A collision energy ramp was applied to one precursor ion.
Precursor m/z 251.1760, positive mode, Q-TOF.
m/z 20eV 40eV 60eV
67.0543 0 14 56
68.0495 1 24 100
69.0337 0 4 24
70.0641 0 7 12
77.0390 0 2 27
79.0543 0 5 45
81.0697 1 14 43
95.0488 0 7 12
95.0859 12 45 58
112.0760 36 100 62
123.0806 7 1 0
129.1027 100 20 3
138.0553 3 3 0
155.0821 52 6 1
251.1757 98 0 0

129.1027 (C6H13N2O+) dominates at low energy and 68.0495 (C4H6N+) at high energy.
{"adduct": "[M+H-H2O]+", "fragments": "155.0821 C7H11N2O2+, 129.1027 C6H13N2O+, 112.0760 C6H10NO+, 95.0859 C7H11+, 95.0488 C6H7O+, 81.0697 C6H9+, 79.0543 C6H7+, 77.0390 C6H5+", "formula": "C14H24N2O3", "smiles": "NC(=O)CC1CCN(C(=O)CC2(O)CCCCC2)C1"}
